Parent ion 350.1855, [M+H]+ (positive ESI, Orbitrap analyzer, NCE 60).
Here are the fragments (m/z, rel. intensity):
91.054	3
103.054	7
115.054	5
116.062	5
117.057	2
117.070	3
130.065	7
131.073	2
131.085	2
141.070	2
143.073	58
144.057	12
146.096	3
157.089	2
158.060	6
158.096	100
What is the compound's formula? C21H23N3O2. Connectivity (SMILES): c1ccc2c(CCNCc3ccc(C=CC(=O)NO)cc3)c(C)[nH]c2c1. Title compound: Panobinostat.
